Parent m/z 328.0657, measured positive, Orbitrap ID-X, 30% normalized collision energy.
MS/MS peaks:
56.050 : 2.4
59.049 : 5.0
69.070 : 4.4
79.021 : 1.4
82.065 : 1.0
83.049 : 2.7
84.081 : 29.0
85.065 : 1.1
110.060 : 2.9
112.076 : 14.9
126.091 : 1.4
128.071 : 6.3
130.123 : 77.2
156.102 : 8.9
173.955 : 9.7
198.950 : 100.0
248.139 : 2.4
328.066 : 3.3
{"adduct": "[M+H]+", "formula": "C13H18BrN3O2", "groups": "urea; pyridine; pyrrolidine; aryl bromide", "smiles": "CCOCC1CCN(C(=O)Nc2ccncc2Br)C1"}
